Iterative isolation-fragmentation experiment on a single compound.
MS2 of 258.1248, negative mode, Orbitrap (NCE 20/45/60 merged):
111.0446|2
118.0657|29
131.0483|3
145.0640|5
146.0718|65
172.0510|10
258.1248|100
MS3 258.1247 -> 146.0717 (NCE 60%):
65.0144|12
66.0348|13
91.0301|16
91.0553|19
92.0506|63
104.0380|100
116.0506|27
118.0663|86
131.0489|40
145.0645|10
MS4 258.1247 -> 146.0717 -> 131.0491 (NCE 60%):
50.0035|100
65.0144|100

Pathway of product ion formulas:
C14H16N3O2- -(C6H8O2)-> C8H8N3- -(CH3)-> C7H5N3-
adduct: [M-H]-
formula: C14H17N3O2
smiles: c1cc(NC(=O)C2CCOCC2)cc2n[nH]c(C)c12
